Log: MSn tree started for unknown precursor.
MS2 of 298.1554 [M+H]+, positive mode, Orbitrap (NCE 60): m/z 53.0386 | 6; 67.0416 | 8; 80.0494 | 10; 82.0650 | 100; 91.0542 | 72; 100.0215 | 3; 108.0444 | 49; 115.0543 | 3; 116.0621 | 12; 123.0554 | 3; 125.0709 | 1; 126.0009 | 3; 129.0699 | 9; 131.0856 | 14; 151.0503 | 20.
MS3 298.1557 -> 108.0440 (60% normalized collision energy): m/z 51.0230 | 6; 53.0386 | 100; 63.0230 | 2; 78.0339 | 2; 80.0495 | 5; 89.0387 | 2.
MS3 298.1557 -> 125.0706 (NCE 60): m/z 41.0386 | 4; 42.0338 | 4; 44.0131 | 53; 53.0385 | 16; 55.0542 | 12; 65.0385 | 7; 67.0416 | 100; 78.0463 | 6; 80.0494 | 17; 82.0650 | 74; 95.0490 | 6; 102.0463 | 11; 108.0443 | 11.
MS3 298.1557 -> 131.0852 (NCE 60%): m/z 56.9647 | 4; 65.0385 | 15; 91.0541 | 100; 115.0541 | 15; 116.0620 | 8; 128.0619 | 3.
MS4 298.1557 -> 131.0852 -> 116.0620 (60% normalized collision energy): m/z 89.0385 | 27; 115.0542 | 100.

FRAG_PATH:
C17H20N3O2+ -(C11H14N2O)-> C6H6NO+
C17H20N3O2+ -(C11H11NO)-> C6H9N2O+
C17H20N3O2+ -(C7H9N3O2)-> C10H11+ -(CH3)-> C9H8+
FORMULA	C17H19N3O2
SMILES	Cn1cc(C(N)=O)cc1C(=O)NCC1CC1c1ccccc1
